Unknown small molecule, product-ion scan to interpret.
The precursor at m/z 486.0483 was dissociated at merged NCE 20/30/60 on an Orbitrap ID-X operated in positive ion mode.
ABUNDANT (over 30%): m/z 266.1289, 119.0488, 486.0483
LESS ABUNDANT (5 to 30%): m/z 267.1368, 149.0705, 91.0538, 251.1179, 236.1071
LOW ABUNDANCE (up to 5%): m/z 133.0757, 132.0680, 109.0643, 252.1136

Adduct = [M+H]+
Formula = C22H20BrN3O3S
Smiles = c1(S(=O)(=O)NN=C(C)c2ccc(NC(=O)c3ccccc3C)cc2)ccc(Br)cc1
